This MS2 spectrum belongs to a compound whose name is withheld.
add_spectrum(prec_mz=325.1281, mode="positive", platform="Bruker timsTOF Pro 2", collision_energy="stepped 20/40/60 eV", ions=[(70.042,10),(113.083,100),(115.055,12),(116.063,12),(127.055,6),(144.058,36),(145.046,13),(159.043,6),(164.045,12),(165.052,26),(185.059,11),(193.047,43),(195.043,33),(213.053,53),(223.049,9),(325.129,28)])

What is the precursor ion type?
[M+H]+
Parent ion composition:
C15H16F3N4O+
Can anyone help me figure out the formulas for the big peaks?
213.053 C11H8F3O+; 195.043 C11H6F3+; 193.047 C11H7F2O+; 185.059 C10H8F3+; 159.043 C8H6F3+; 113.083 C4H9N4+; 70.042 C2H4N3+
Predicted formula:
C15H15F3N4O
In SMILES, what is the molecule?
CN(Cc1nnc[nH]1)C(=O)C1CC1c1cccc(C(F)(F)F)c1
Which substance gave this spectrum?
N-methyl-N-[(4H-1,2,4-triazol-3-yl)methyl]-2-[3-(trifluoromethyl)phenyl]cyclopropane-1-carboxamide
